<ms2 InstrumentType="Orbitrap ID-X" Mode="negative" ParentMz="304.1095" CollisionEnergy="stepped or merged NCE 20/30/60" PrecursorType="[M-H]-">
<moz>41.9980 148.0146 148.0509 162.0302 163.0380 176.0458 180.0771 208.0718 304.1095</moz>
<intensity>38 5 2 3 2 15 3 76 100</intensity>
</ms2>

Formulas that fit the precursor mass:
C11H15N9S (-1.1 ppm), C15H16FN3O3 (-2.6 ppm), C17H20ClNO2 (-4.9 ppm); 20 CHNOPSFCl formulas within 5 ppm
Formula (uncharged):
C15H16FN3O3
Precursor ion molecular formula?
C15H15FN3O3-
Fragment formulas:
208.0718 C9H10N3O3-, 176.0458 C8H6N3O2-, 162.0302 C7H4N3O2-, 148.0146 C6H2N3O2-, 41.9980 CNO-
Groups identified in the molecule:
lactam, methoxy, urea, benzene ring, aryl fluoride
SMILES:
COCCN1CC2=C(C1=O)C(c1ccccc1F)NC(=O)N2
